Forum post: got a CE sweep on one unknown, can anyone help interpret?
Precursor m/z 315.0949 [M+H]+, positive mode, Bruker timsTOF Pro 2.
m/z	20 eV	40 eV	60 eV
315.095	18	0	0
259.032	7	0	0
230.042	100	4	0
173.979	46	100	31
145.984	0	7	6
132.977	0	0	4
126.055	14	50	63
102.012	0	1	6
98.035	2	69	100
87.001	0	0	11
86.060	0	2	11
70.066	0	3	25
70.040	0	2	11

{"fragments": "230.042 C8H12N3OS2+; 173.979 C4H4N3OS2+; 126.055 C6H8NO2+; 87.001 C2H3N2S+; 86.060 C4H8NO+; 70.066 C4H8N+", "formula": "C12H18N4O2S2", "smiles": "S(CC(=O)N1CCCC1=O)c1nnc(NC(C)(C)C)s1"}
